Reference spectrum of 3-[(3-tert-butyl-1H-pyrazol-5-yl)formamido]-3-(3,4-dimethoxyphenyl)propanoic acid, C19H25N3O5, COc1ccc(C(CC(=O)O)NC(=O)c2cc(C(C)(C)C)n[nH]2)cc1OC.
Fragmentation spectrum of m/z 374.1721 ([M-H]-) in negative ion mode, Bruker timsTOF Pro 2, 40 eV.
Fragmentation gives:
Big peaks: m/z 166.099
Mid-size peaks: m/z 314.152, 207.066, 123.093, 103.055
Small peaks: m/z 148.039
Ion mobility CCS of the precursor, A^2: 201.8
